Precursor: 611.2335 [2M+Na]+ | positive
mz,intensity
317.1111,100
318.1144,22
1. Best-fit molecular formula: C14H18N2O5
2. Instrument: Bruker timsTOF Pro 2
3. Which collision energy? 20 eV
4. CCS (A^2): 236.1
